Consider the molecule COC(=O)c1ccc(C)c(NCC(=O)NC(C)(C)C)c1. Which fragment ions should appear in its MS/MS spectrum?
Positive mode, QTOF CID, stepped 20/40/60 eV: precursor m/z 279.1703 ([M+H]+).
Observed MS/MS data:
77.038 -> 3.5
89.039 -> 5.8
91.054 -> 18.0
106.041 -> 3.0
117.034 -> 4.2
117.058 -> 6.8
118.065 -> 27.0
119.049 -> 3.6
120.081 -> 5.1
121.065 -> 8.5
146.061 -> 8.3
149.060 -> 4.4
178.087 -> 100.0
191.082 -> 61.9
223.108 -> 3.4
247.145 -> 30.8
CCS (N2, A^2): 172.9
